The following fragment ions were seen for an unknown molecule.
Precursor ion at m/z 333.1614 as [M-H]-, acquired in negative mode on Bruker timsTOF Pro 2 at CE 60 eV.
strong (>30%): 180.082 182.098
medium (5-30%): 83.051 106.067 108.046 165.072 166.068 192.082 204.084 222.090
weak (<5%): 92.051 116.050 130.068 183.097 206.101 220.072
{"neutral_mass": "334.1681", "fragments": "182.098 C13H12N-; 180.082 C13H10N-; 165.072 C13H9-; 108.046 C6H6NO-; 106.067 C7H8N-", "formula": "C21H22N2O2", "groups": "amide, benzene ring", "name": "N-(2-benzylphenyl)-3-(3,5-dimethyl-1,2-oxazol-4-yl)propanamide", "smiles": "Cc1noc(C)c1CCC(=O)Nc1ccccc1Cc1ccccc1"}
